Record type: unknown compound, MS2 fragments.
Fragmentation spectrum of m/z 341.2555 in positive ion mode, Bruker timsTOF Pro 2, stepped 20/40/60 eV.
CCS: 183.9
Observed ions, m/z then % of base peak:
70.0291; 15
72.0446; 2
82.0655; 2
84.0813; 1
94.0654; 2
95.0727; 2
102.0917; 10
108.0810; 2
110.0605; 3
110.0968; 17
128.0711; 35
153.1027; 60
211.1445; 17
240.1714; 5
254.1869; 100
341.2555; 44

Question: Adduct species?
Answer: [M+H]+
Question: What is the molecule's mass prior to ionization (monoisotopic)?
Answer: 340.2474
Question: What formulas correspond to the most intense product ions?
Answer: 254.1869 C13H24N3O2+; 240.1714 C12H22N3O2+; 211.1445 C11H19N2O2+; 153.1027 C8H13N2O+; 128.0711 C6H10NO2+; 110.0968 C7H12N+; 102.0917 C5H12NO+; 70.0291 C3H4NO+
Question: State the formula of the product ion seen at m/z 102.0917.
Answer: C5H12NO+
Question: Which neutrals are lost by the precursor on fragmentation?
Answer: C4H9NO (morpholine) to 254.1869
Question: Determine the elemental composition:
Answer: C17H32N4O3
Question: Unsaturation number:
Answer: 4
Question: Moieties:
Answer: tertiary amine, urea, piperidine, morpholine
Question: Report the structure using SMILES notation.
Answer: CC1CN(C(=O)NCC2(N3CCOCC3)CCN(C)CC2)CCO1
